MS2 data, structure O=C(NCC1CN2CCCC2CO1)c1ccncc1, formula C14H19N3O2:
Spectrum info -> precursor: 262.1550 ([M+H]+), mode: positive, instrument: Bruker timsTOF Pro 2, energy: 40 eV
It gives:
strong (>30%): 106.0291 [C6H4NO+] 140.1073 [C8H14NO+]
medium (5-30%): 78.0342 [C5H4N+] 84.0810 [C5H10N+] 96.0811 [C6H10N+] 112.1126 [C7H14N+] 114.0916 [C6H12NO+] 122.0969 [C8H12N+] 138.0921 [C8H12NO+]
weak (<5%): 70.0652 [C4H8N+] 80.0499 [C5H6N+] 81.0570 [C5H7N+] 85.0654 [C5H9O+] 94.0653 [C6H8N+] 98.0602 [C5H8NO+] 98.0965 [C6H12N+] 110.0963 [C7H12N+] 112.0763 [C6H10NO+] 126.0924 [C7H12NO+]
